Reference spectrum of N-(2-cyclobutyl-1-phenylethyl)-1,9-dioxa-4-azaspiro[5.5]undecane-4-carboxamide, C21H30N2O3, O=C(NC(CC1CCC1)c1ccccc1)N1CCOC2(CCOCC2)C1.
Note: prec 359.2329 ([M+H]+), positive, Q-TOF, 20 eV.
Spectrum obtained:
> 30 %: 359.234 [C21H31N2O3+],158.118 [C8H16NO2+]
5–30 %: 201.124 [C9H17N2O3+],91.054 [C7H7+]
≤ 5 %: 117.070 [C9H9+],97.065 [C6H9O+],81.070 [C6H9+]
CCS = 191.9
